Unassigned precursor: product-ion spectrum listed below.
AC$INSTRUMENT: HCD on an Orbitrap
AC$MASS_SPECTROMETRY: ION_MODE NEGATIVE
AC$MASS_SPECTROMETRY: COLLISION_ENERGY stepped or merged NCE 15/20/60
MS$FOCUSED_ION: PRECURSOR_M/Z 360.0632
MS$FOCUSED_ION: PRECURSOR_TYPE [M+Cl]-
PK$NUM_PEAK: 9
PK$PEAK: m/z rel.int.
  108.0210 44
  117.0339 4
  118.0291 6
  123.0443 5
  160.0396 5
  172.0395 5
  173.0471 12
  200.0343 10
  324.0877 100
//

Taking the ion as [M+Cl]-, the neutral mass is 360.0632 - 34.9694 = 325.0938 Da.
How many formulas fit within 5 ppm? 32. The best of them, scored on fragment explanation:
C18H15NO5 -3.8 ppm, 100%
C14H11F4N5 -3.9 ppm, 92%
C9H17FN5O5P -4.1 ppm, 92%
C10H17ClFN5O4 -4.6 ppm, 90%
Fragment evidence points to C18H15NO5; deviation -3.8 ppm, 12 rings plus double bonds.
Peak-by-peak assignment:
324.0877 C18H14NO5-, loss of hydrogen chloride (ClH)
200.0343 C11H6NO3-, loss of C7H9ClO2
172.0395 C10H6NO2-, loss of C8H9ClO3
160.0396 C9H6NO2-, loss of C9H9ClO3
123.0443 C7H7O2-, loss of C11H8ClNO3
118.0291 C7H4NO-, loss of C11H11ClO4
117.0339 C8H5O-, loss of C10H10ClNO4
The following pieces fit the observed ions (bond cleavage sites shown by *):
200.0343 *CC(=O)Nc1cc(=O)oc2ccccc12
160.0396 *Nc1cc(=O)oc2ccccc12
123.0443 *Oc1ccc(OC)cc1
These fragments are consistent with 2-(4-methoxyphenoxy)-N-(2-oxo-2H-chromen-4-yl)acetamide, C18H15NO5 (COc1ccc(OCC(=O)Nc2cc(=O)oc3ccccc23)cc1).
